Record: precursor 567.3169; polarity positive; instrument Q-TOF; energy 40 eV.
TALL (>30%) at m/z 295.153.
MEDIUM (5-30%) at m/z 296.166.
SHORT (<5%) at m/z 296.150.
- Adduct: [2M+Na]+
- What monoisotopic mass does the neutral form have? 272.1637
- Which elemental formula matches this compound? C15H20N4O
